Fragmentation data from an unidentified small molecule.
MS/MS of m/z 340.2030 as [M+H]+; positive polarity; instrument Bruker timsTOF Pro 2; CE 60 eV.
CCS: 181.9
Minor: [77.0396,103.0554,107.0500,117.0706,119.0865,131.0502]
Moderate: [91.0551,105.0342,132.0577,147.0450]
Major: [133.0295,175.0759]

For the [M+H]+ case the neutral comes to 340.2030 - 1.0073 = 339.1957 Da.
Filtering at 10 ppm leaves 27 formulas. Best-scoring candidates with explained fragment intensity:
C13H25N9S +1.1 ppm, 100%
C20H25N3O2 +3.1 ppm, 100%
C15H26ClN7 +5.6 ppm, 100%
No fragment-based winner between C20H25N3O2 and C13H25N9S; C20H25N3O2 is assigned (+3.1 ppm, RDBE 10).
Fragment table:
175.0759 C11H11O2+, loss of C9H15N3
147.0450 C9H7O2+, loss of C11H19N3
133.0295 C8H5O2+, loss of C12H21N3
119.0865 C9H11+, loss of C11H15N3O2
105.0342 C7H5O+, loss of C13H21N3O; benzoyl
91.0551 C7H7+, loss of C13H19N3O2
77.0396 C6H5+, loss of C14H21N3O2; phenyl
Taken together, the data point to CC1(C)COc2c(C(=O)N3CCC(Cc4ncc[nH]4)CC3)cccc21 (C20H25N3O2).
